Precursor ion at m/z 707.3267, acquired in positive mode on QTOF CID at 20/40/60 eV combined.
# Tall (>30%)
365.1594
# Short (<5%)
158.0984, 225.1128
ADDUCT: [2M+Na]+
NEUTRAL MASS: 342.1692
FORMULA: C18H22N4O3
FRAGMENTS: 365.1594 C18H22N4NaO3+
GROUPS: carboxylic acid; amide; benzene ring
SMILES: CC(C)(NC(=O)C1CCC(C(=O)O)C1)c1cn(-c2ccccc2)nn1
